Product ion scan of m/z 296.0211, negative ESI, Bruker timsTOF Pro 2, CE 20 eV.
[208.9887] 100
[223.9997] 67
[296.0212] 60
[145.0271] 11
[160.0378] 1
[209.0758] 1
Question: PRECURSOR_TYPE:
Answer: [M-H]-
Question: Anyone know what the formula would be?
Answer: C10H10F3NO4S
Question: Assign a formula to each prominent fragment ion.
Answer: 223.9997 C7H5F3NO2S-, 208.9887 C7H4F3O2S-, 145.0271 C7H4F3-
Question: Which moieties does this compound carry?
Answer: carboxylic acid, sulfonamide, benzene ring, trifluoromethyl
Question: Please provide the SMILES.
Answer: CC(NS(=O)(=O)c1cccc(C(F)(F)F)c1)C(=O)O
